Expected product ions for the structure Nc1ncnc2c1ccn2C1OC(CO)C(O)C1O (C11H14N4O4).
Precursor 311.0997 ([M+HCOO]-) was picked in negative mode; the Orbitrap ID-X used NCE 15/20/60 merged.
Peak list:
intense [> 30 %] | 44.9977 265.0933 [C11H13N4O4-] 133.0516 [C6H5N4-]
faint [≤ 5 %] | 91.0298 311.1005
